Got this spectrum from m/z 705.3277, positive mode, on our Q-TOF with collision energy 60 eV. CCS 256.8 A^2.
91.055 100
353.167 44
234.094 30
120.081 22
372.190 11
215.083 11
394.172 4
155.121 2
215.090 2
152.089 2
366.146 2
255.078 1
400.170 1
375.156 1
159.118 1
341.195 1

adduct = [2M+H]+
formula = C18H22F2N2O3
fragments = 353.167 C18H23F2N2O3+, 234.094 C10H14F2NO3+, 215.083 C9H12FN2O3+, 120.081 C8H10N+, 91.055 C4H8FO+
groups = amide; lactam; alcohol; benzene ring; piperidine
smiles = FC(F)C1(O)CCN(C(=O)C2CC(=O)N(Cc3ccccc3)C2)CC1
